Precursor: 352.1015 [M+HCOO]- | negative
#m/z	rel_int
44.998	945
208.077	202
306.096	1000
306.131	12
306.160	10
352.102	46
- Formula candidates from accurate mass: C11H19ClFN5S (-0.2 ppm), C16H18FNO2S (-3.0 ppm), C13H20Cl2FN3 (+4.8 ppm); 21 CHNOPSFCl formulas within 5 ppm
- Suggest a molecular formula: C16H18FNO2S
- Canonical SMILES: CC(O)(CNC(=O)Cc1ccc(F)cc1)Cc1ccsc1
- Compound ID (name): 2-(4-fluorophenyl)-N-{2-hydroxy-2-[(thiophen-3-yl)methyl]propyl}acetamide
- Instrument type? Orbitrap ID-X
- Energy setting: NCE 15%
